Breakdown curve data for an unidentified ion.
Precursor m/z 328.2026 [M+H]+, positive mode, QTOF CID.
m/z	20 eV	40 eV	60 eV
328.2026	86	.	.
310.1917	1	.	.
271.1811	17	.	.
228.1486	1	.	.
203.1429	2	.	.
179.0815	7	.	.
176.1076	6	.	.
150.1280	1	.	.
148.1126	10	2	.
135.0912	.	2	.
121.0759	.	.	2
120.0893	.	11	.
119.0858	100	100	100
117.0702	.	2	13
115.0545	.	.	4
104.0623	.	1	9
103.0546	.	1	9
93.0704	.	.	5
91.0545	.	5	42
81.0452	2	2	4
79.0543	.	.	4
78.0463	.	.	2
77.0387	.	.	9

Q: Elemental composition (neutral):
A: C19H25N3O2
Q: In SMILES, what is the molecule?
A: Cc1cccc(CN(C)C(=O)C2CCCOC2c2cn[nH]c2)c1C
